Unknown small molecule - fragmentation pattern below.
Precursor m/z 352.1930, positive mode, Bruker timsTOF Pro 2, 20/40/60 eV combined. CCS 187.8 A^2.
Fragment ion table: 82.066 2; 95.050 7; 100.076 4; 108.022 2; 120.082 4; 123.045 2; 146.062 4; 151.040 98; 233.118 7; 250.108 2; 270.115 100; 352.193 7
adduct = [M+H]+
formula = C19H26FNO4
smiles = COc1ccc(C(=O)N2CCC(F)(CO)C2)c(OC2CCCCC2)c1
